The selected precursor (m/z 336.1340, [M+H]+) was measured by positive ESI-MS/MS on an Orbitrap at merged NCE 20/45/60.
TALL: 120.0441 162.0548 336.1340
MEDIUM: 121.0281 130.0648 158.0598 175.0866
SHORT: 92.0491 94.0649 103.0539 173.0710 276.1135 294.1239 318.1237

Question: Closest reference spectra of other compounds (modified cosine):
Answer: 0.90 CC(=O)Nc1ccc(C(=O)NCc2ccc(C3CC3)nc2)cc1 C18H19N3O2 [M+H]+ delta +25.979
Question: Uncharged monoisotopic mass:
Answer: 335.1270
Question: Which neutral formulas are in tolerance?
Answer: C19H17N3O3 (-0.8 ppm), C12H23ClN5O2P (-3.2 ppm), C13H23Cl2N5O (-3.7 ppm), C19H20ClF2N (+4.4 ppm); 26 CHNOPSFCl formulas within 5 ppm
Question: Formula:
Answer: C19H17N3O3
Question: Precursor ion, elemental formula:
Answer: C19H18N3O3+
Question: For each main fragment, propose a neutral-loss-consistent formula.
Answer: 162.0548 C9H8NO2+, 158.0598 C10H8NO+, 120.0441 C7H6NO+
Question: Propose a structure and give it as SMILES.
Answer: CC(=O)Nc1ccc(C(=O)NCc2cncc(-c3ccco3)c2)cc1
